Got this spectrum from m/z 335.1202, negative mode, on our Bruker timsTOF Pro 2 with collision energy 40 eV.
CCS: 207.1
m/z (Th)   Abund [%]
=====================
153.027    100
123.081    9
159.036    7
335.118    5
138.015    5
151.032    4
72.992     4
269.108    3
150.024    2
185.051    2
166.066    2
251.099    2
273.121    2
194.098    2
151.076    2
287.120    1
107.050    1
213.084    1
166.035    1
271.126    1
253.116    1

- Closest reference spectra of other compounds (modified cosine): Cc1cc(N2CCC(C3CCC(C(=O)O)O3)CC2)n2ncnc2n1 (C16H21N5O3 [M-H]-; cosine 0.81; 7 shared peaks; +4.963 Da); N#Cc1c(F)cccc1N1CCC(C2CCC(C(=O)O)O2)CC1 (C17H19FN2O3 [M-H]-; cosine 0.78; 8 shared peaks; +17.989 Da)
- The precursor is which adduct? [M-H]-
- What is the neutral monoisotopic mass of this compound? 336.1285
- Candidate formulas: C11H20N4O8 (-1.9 ppm), C15H20F4N2S (-2.5 ppm), C17H18F2N2O3 (-3.2 ppm), C14H19F3N2O4 (-6.6 ppm), C10H21ClN8OS (+8.1 ppm); 62 CHNOPSFCl formulas within 10 ppm
- Elemental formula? C17H18F2N2O3
- Assign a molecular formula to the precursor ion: C17H17F2N2O3-
- What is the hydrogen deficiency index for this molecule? 9
- Which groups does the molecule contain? carboxylic acid, aniline nitrogen, nitrile, benzene ring, piperidine, aryl fluoride
- Suggested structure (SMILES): N#Cc1cc(F)c(N2CCC(C3CCC(C(=O)O)O3)CC2)c(F)c1
